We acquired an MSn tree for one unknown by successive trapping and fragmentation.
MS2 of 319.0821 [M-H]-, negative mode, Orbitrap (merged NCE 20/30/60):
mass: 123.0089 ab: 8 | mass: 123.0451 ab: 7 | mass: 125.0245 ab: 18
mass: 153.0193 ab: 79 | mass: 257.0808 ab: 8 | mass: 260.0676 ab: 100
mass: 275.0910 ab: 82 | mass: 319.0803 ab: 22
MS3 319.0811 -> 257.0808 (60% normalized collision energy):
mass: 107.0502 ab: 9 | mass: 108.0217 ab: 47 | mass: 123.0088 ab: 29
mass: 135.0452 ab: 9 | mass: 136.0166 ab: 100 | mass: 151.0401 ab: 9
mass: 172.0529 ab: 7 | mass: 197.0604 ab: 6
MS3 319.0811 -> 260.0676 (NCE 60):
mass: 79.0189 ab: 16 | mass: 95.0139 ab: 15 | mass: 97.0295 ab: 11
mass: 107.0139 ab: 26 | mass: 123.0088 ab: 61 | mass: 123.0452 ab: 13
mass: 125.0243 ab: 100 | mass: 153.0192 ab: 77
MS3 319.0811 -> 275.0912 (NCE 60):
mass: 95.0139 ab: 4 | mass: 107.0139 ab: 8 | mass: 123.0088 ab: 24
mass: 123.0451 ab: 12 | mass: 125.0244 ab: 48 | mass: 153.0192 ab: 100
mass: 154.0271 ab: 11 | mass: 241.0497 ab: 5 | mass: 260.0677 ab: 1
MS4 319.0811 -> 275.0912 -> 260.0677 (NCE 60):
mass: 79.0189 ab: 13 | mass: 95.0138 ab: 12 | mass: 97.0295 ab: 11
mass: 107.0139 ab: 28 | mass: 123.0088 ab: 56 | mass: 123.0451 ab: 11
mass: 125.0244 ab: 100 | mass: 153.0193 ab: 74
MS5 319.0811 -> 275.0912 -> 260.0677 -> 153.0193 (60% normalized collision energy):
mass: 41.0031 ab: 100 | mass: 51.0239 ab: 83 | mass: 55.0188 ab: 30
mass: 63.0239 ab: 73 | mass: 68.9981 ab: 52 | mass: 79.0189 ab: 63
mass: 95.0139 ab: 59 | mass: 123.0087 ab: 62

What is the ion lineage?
C16H15O7- -(CH2O3)-> C15H13O4-
C16H15O7- -(C2H3O2)-> C14H12O5-
C16H15O7- -(CO2)-> C15H15O5- -(CH3)-> C14H12O5- -(C7H7O)-> C7H5O4-
1. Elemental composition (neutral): C16H16O7
2. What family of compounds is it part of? Benzenoids > Benzene and substituted derivatives > Diphenylethers
3. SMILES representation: COc1cc(O)c(Oc2cc(C)cc(O)c2C(=O)O)c(CO)c1
4. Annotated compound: barceloneic acid A
